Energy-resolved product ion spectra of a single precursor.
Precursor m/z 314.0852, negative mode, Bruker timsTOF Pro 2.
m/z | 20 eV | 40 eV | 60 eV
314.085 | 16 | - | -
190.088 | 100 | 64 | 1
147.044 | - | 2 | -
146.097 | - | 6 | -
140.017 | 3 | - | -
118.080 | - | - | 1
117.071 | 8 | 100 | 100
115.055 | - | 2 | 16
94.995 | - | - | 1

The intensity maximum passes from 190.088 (C11H12NO2-) at low energy to 117.071 (C9H9-) at high energy.
ADDUCT	[M-H]-
FRAGMENTS	190.088 C11H12NO2-; 117.071 C9H9-; 115.055 C9H7-
FORMULA	C17H17NO3S
SMILES	O=C(O)C1CN(C(=O)Cc2ccsc2)CC1c1ccccc1
